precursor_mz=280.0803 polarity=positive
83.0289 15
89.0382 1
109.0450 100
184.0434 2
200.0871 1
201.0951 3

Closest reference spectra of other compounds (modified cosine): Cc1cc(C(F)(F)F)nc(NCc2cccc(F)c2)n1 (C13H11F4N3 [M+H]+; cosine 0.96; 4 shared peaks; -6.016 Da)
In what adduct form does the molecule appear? [M+H]+
Give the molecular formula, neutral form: C14H14FNO2S
Substructure-indicative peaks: 109.0450 = fluorobenzyl
Translate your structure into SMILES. CS(=O)(=O)c1cccc(NCc2cccc(F)c2)c1
Instrument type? Bruker timsTOF Pro 2
Energy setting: 20/40/60 eV combined
CCS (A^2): 166.9
